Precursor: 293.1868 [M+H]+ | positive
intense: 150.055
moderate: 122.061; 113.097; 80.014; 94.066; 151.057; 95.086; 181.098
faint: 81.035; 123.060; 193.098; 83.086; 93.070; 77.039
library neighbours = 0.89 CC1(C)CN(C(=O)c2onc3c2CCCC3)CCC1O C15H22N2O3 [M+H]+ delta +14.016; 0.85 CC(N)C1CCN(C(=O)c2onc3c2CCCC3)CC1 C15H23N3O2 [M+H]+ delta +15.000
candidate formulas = C16H24N2O3 (+2.8 ppm), C15H29ClO3 (-3.4 ppm), C14H21FN6 (-5.6 ppm), C9H21FN8O2 (+8.1 ppm); 14 CHNOPSFCl formulas within 10 ppm
formula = C16H24N2O3
smiles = CN(CCC1CCOCC1)C(=O)c1onc2c1CCCC2
instrument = Bruker timsTOF Pro 2
collision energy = 40 eV
ccs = 173.1
